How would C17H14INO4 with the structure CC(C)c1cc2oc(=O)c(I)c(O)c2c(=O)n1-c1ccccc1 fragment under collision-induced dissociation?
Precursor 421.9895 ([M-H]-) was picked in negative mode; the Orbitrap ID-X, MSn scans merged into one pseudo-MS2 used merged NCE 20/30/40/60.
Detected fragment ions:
63.995 95
126.904 999 I-
190.899 173
377.998 52 C16H13INO2-
421.988 33 C17H13INO4-
